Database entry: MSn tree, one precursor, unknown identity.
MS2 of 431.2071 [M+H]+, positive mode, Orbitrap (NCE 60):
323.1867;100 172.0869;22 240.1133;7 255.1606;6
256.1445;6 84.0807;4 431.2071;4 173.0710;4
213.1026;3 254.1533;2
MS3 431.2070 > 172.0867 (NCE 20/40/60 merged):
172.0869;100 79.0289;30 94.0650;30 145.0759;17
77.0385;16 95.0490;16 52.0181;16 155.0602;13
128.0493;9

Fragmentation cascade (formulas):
C25H27N4O3+ -(C15H17NO3)-> C10H10N3+
Elemental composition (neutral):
C25H26N4O3
Give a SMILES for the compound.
CC1Oc2ccccc2OC1C(=O)Nc1ccc(-c2ccc(N3CCCCC3)nn2)cc1
